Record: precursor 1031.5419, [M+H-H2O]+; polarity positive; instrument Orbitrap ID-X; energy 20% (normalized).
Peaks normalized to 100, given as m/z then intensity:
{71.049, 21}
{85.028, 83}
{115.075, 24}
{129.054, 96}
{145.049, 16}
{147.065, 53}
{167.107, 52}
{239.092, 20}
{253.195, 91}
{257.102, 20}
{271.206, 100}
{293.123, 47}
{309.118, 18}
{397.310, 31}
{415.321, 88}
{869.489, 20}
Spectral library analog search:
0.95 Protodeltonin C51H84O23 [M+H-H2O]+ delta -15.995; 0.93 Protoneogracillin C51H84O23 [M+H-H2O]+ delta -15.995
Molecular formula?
C51H84O22
Fragment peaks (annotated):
293.123 C12H21O8+, 147.065 C6H11O4+, 129.054 C6H9O3+, 85.028 C4H5O2+, 71.049 C4H7O+
Which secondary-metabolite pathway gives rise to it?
Terpenoids / Steroids / Furostane steroids
2D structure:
CC(CCC1(O)OC2CC3C4CC=C5CC(OC6OC(CO)C(OC7OC(C)C(O)C(O)C7O)C(O)C6OC6OC(C)C(O)C(O)C6O)CCC5(C)C4CCC3(C)C2C1C)COC1OC(CO)C(O)C(O)C1O
Known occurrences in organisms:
Tribulus terrestris, Trigonella foenum-graecum and others
